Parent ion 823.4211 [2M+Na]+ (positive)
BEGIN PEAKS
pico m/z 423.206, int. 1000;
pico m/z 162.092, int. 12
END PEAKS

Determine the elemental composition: C26H28N2O2
Name: N-benzyl-N-[1-(3-acetamidophenyl)ethyl]-3-phenylpropanamide
Tentative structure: CC(=O)Nc1cccc(C(C)N(Cc2ccccc2)C(=O)CCc2ccccc2)c1
Instrument: Bruker timsTOF Pro 2
CE: 60 eV
Collision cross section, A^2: 284.7
